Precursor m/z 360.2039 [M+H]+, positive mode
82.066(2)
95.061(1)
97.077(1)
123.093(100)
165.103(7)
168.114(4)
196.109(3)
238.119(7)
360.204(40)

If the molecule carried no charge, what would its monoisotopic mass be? 359.1957. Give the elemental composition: C18H25N5O3. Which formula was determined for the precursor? C18H26N5O3+. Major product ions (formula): 238.119 C11H16N3O3+; 168.114 C8H14N3O+; 165.103 C9H13N2O+; 123.093 C7H11N2+. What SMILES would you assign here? Cc1n[nH]c(C)c1C(C)CC(=O)N1CC(OCc2nc(C3CC3)no2)C1. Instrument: Bruker timsTOF Pro 2. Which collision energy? 20/40/60 eV combined. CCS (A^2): 182.0.
